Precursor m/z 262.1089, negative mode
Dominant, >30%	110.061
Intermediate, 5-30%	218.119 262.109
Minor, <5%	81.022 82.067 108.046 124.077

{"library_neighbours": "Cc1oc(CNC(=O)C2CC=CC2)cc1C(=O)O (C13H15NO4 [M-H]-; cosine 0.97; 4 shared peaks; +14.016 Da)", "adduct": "[M-H]-", "neutral_mass": "263.1158", "formula": "C14H17NO4", "fragments": "218.119 C13H16NO2-; 124.077 C7H10NO-; 110.061 C6H8NO-; 108.046 C6H6NO-; 81.022 C4H3NO-", "smiles": "Cc1oc(CNC(=O)CC2C=CCC2)cc1C(=O)O", "instrument": "Bruker timsTOF Pro 2", "collision_energy": "stepped 20/40/60 eV", "ccs": "174.1"}
